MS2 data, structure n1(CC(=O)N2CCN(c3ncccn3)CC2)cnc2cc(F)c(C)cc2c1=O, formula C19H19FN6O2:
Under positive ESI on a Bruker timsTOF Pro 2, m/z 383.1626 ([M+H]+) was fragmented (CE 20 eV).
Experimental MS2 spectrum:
strong (>30%): 219.057 [C11H8FN2O2+]
medium (5-30%): 165.114 [C8H13N4+] 191.062 [C10H8FN2O+] 383.163 [C19H20FN6O2+]
